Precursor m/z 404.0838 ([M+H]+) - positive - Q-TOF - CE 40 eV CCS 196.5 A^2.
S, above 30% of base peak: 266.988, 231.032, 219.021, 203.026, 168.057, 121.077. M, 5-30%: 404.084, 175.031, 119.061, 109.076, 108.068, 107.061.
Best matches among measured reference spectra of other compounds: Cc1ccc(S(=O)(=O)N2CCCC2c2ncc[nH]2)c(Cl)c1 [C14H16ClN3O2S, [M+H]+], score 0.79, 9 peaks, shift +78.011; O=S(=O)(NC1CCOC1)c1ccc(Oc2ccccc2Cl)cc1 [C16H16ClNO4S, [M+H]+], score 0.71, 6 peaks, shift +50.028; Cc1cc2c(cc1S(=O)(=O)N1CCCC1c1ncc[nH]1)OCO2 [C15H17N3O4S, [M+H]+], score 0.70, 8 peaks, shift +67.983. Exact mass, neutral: 403.0757. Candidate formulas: C26H14NO2P (+0.8 ppm), C10H20ClFN7O3PS (+1.7 ppm), C19H18ClN3O3S (+1.9 ppm), C13H18Cl2F3N5O2 (-6.1 ppm), C12H14F5N5O3S (+6.9 ppm); 203 CHNOPSFCl formulas within 10 ppm. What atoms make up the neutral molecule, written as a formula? C19H18ClN3O3S. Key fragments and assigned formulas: 266.988 C12H8ClO3S+; 203.026 C12H8ClO+; 121.077 C7H9N2+. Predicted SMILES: c1(S(=O)(=O)N2CCCC2c2ncc[nH]2)ccc(Oc2ccccc2Cl)cc1.
